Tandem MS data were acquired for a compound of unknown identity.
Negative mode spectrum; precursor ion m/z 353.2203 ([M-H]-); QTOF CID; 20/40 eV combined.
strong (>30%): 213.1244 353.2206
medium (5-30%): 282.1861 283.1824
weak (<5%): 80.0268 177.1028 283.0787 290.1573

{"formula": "C17H30N4O4", "smiles": "CCNC(=O)NC(=O)C(C)N1CCC(CC(=O)N2CCOCC2)CC1"}
